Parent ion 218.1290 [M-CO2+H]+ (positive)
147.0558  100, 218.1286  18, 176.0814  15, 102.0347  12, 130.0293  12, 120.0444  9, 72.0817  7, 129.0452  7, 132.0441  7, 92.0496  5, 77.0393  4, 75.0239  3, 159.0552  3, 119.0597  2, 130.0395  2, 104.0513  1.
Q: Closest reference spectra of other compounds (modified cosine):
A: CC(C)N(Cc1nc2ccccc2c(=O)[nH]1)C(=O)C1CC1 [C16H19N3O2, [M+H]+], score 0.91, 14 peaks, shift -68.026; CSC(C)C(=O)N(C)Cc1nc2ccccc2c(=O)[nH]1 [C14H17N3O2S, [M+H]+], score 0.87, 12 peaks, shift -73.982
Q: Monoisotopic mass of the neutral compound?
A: 261.1113
Q: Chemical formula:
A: C13H15N3O3
Q: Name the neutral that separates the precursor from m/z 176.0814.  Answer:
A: C3H6
Q: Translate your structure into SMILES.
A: Cc1ccnc(NC(=O)CCN2C(=O)CCC2=O)c1
Q: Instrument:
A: Bruker timsTOF Pro 2
Q: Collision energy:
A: 20/40/60 eV combined
Q: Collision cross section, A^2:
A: 149.4
